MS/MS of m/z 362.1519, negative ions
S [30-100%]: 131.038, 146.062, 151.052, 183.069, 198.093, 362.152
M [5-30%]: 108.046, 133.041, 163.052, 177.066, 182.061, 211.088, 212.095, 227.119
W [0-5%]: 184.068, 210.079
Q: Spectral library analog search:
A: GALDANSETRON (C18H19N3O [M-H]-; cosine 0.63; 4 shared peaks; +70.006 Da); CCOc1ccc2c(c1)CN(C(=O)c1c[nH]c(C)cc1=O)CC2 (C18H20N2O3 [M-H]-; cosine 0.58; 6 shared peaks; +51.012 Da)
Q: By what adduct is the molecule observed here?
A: [M-H]-
Q: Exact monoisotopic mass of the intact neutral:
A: 363.1583
Q: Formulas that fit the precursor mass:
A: C15H27Cl2N5O (-0.2 ppm), C21H21N3O3 (+2.4 ppm), C15H26FN3O4S (-10.0 ppm); 69 CHNOPSFCl formulas within 10 ppm
Q: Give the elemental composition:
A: C21H21N3O3
Q: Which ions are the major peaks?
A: 198.093 C13H12NO-, 183.069 C12H9NO-, 151.052 C7H7N2O2-, 146.062 C9H8NO-, 131.038 C8H5NO-
Q: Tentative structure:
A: COc1ccc2[nH]cc(C3=CCN(C(=O)c4ccc(C)[nH]c4=O)CC3)c2c1
Q: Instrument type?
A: Bruker timsTOF Pro 2
Q: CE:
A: stepped 20/40/60 eV
Q: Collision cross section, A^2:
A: 190.1
